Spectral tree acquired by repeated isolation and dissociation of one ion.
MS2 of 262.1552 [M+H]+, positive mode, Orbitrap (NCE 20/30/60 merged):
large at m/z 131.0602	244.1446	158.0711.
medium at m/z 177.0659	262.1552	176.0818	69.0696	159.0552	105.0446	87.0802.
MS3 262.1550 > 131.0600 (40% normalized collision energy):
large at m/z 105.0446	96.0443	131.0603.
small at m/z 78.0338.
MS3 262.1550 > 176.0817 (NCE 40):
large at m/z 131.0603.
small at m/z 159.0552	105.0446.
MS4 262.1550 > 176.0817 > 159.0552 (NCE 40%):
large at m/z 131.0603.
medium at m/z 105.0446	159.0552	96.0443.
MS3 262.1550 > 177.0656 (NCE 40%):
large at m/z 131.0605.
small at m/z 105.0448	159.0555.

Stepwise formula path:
C14H20N3O2+ -(C6H13NO2)-> C8H7N2+
C14H20N3O2+ -(C5H10O)-> C9H10N3O+ -(H3N)-> C9H7N2O+
1. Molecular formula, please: C14H19N3O2
2. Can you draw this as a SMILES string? CC(O)C(C)(C)NC(=O)Cc1cn2ccccc2n1
